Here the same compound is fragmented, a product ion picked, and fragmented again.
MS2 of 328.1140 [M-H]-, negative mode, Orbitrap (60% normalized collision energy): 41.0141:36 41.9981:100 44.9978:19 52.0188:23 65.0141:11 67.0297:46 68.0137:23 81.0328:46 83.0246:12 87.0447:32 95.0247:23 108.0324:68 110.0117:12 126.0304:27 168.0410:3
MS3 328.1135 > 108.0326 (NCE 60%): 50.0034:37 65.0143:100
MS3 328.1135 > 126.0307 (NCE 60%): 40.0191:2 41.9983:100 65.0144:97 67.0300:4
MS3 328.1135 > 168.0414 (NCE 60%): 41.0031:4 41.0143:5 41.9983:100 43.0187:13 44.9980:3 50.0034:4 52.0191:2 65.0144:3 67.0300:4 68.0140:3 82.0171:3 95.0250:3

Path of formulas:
C13H18N3O7- -(C8H14NO6)-> C5H4N2O-
C13H18N3O7- -(C9H14O5)-> C4H4N3O2-
C13H18N3O7- -(C7H12O4)-> C6H6N3O3-
- Which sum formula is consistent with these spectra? C13H19N3O7
- Ontology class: Pyrimidine nucleosides
- Proposed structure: CC(C)C(=O)OCC1OC(n2ccc(NO)nc2=O)C(O)C1O
